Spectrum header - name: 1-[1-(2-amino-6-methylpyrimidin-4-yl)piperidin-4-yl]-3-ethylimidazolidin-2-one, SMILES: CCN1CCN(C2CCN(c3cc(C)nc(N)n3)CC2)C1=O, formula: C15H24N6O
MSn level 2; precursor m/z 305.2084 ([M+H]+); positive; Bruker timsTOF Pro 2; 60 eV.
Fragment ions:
"m/z","RA"
"95.061","72"
"108.056","483"
"137.083","999"
"151.098","56"
"153.103","127"
"163.098","166"
"191.130","68"
Collision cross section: 178.3
